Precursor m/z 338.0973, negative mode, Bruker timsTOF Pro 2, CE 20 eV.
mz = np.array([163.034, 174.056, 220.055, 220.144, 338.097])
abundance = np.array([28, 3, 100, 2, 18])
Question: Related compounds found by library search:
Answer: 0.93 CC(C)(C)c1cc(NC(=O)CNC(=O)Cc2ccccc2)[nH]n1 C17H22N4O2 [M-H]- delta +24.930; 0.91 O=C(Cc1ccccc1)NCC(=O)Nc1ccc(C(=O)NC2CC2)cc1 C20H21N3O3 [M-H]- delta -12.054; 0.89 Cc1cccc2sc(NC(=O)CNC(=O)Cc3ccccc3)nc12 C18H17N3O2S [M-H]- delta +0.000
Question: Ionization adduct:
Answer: [M-H]-
Question: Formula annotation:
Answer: C18H17N3O2S
Question: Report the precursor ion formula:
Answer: C18H16N3O2S-
Question: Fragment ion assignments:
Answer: 220.055 C10H10N3OS-; 174.056 C10H8NO2-; 163.034 C8H7N2S-
Question: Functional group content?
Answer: amide, benzene ring, thiazole
Question: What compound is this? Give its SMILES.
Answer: Cc1ccc2nc(NC(=O)CNC(=O)Cc3ccccc3)sc2c1
Question: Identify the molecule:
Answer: N-{[(6-methyl-1,3-benzothiazol-2-yl)carbamoyl]methyl}-2-phenylacetamide
